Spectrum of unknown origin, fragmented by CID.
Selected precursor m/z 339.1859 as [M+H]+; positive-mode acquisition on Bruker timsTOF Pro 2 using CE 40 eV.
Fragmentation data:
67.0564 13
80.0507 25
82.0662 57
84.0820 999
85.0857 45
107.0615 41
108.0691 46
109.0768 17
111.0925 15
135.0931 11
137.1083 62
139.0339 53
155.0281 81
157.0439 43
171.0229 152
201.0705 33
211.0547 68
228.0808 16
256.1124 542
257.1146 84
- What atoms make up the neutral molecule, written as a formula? C16H26N4O2S
- Does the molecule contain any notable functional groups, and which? secondary amine; sulfonamide; piperidine; pyrazole
- Propose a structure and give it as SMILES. C(C)n1nc(C2CC2)cc1S(=O)(=O)N(C1CCNCC1)C1CC1
